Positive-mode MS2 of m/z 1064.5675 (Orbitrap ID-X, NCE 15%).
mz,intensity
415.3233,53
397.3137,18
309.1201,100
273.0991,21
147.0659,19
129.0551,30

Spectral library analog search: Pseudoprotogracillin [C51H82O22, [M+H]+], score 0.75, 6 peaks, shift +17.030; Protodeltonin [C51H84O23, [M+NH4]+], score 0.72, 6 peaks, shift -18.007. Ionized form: [M+NH4]+. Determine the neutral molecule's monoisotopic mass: 1046.5298. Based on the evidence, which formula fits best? C51H82O22. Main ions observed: 309.1201 C12H21O9+; 147.0659 C6H11O4+; 129.0551 C6H9O3+. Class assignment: Lipids and lipid-like molecules / Steroids and steroid derivatives. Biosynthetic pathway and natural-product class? Terpenoids; Steroids; Spirostane steroids. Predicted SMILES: CC1CCC2(OC1)OC1CC3C4CC=C5CC(OC6OC(CO)C(OC7OC(CO)C(O)C(OC8OC(CO)C(O)C(O)C8O)C7O)C(O)C6OC6OC(C)C(O)C(O)C6O)CCC5(C)C4CCC3(C)C1C2C. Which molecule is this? Zingiberen newsaponin.
